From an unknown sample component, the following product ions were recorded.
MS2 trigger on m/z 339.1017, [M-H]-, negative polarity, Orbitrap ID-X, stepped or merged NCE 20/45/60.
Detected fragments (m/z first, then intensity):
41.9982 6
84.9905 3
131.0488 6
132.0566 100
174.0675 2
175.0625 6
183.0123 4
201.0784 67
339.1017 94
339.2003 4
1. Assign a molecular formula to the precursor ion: C18H16ClN4O-
2. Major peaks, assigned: 201.0784 C10H9N4O-; 132.0566 C7H6N3-; 131.0488 C7H5N3-
3. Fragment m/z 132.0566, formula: C7H6N3-
4. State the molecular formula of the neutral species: C18H17ClN4O
5. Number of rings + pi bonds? 12
6. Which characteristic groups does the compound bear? amide, benzene ring, pyridine, imidazole, aryl chloride
7. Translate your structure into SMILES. n1c(C)[nH]c2c(C(=O)NC3CC(c4ccc(Cl)cc4)C3)ccnc12
